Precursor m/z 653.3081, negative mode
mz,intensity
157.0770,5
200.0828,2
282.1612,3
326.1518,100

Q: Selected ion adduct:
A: [2M-H]-
Q: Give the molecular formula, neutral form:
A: C18H21N3O3
Q: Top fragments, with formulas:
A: 326.1518 C18H20N3O3-; 157.0770 C10H9N2-
Q: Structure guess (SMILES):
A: Cc1nc2ccc(C(=O)NC3CCC(C(=O)O)CC3)cc2nc1C
Q: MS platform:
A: Bruker timsTOF Pro 2
Q: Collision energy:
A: 20/40/60 eV combined
Q: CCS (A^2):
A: 245.2
